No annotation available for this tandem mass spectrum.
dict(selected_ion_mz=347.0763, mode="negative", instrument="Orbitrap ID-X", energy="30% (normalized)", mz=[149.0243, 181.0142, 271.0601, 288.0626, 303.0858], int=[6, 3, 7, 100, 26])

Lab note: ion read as [M-H]-, so M = 347.0763 + 1.0073 = 348.0836 Da.
Q: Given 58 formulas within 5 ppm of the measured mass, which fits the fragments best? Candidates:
C11H17FN6O2S2 -0.8 ppm, 100%
C10H13FN6O7 +1.7 ppm, 100%
C11H9FN10O3 -2.1 ppm, 100%
C17H16O8 -2.7 ppm, 100%
Fragment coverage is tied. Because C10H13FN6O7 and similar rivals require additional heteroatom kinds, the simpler C17H16O8 is chosen (-2.7 ppm; RDBE 10).
Reading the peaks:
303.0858 C16H15O6-, loss of carbon dioxide (CO2)
288.0626 C15H12O6-, loss of C2H3O2
271.0601 C15H11O5-, loss of C2H4O3
149.0243 C8H5O3-, loss of C9H10O5
Observed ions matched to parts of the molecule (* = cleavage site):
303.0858 *c1c(O)cc(C)cc1Oc1c(O)cc(OC)cc1C(=O)OC
288.0626 *c1cc(OC)cc(O)c1Oc1cc(C)cc(O)c1C(=O)O
149.0243 *c1cc(C)cc(O)c1C(=O)O
Solution: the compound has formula C17H16O8 and SMILES COC(=O)c1cc(OC)cc(O)c1Oc1cc(C)cc(O)c1C(=O)O.
